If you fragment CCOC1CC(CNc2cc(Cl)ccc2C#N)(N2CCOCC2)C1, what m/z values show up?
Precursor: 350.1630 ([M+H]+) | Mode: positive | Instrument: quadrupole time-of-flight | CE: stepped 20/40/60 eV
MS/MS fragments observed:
m/z 88.0765|21; 152.1075|29; 182.0841|24; 198.1493|43; 202.0303|13; 217.0530|95; 263.0875|14; 350.1639|100
